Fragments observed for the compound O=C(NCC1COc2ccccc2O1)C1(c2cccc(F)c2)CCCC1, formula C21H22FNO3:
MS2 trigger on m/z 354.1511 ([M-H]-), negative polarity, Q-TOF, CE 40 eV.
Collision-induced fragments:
>30% | 109.030 163.093 [C11H12F-]
5-30% | 108.021 [C6H4O2-]
<5% | 135.061 [C9H8F-]
Ion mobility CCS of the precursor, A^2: 187.7
